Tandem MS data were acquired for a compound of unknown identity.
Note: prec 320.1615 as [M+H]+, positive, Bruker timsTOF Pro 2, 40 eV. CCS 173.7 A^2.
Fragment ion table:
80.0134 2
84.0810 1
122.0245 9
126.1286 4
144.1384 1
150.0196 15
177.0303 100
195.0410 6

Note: [M+H]+ assumed; M = 320.1615 - 1.0073 = 319.1542 Da.
Searched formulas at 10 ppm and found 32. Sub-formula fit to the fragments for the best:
C13H22FN3O5 -0.4 ppm, 100%
C17H17N7 -1.0 ppm, 94%
C9H21N9O2S +1.0 ppm, 100%
C16H21N3O4 +3.2 ppm, 100%
C14H23F2N3OS +3.9 ppm, 94%
Equal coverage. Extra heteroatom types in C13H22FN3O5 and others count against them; C16H21N3O4 stands (+3.2 ppm, RDBE 8).
Explained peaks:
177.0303 C8H5N2O3+, loss of C8H17NO
126.1286 C8H16N+, loss of C8H6N2O4
Fragment-to-structure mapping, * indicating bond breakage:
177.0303 *C(=O)c1c(C)oc2nc[nH]c(=O)c12
126.1286 *CC1(CCC)CCN(*)C1
Correct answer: CCCC1(CO)CCN(C(=O)c2c(C)oc3nc[nH]c(=O)c23)C1 with formula C16H21N3O4
